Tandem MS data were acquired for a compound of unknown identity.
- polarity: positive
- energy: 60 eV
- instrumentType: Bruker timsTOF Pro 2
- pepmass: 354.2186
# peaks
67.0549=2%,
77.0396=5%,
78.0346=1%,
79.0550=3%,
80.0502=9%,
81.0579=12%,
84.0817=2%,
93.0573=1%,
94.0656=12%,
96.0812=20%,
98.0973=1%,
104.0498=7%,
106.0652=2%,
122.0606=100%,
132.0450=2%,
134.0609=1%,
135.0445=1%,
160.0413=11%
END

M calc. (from [M+H]+): 354.2186 - 1.0073 = 353.2113 Da
Accurate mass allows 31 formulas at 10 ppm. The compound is C21H27N3O2 (+2.8 ppm, 10 rings plus double bonds).
Sub-formulas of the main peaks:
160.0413 C9H6NO2+, loss of C12H22N2
122.0606 C7H8NO+, loss of C14H20N2O
104.0498 C7H6N+, loss of C14H22N2O2
96.0812 C6H10N+, loss of C15H18N2O2
94.0656 C6H8N+, loss of C15H20N2O2
81.0579 C5H7N+, loss of C16H21N2O2
80.0502 C5H6N+, loss of C16H22N2O2
77.0396 C6H5+, loss of C15H23N3O2; phenyl
Record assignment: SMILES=Cc1cc(C(=O)N2CCCC(C)C2)ccc1NC(=O)c1ccc(C)n1C; formula=C21H27N3O2
